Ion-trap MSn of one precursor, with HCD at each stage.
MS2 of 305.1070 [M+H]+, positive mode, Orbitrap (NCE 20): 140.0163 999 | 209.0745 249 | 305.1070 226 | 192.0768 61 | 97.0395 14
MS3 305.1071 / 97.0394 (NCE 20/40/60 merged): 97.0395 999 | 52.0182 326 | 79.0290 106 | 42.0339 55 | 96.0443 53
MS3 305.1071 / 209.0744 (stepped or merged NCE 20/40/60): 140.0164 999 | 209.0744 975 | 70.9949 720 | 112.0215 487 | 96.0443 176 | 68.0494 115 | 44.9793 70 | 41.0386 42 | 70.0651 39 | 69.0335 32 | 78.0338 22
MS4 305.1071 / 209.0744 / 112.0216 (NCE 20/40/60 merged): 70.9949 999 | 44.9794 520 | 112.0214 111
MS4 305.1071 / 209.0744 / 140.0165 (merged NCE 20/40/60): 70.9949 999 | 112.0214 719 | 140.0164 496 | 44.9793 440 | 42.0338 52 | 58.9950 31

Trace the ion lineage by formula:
C14H17N4O2S+, minus C10H12N2OS gives C4H5N2O+
C14H17N4O2S+, minus C4H4N2O gives C10H13N2OS+, minus C5H7NO gives C5H6NS+
C14H17N4O2S+, minus C4H4N2O gives C10H13N2OS+, minus C4H7N gives C6H6NOS+
{"formula": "C14H16N4O2S", "smiles": "Cc1nc(C)c(C(=O)N2CCC(Oc3cnccn3)C2)s1"}
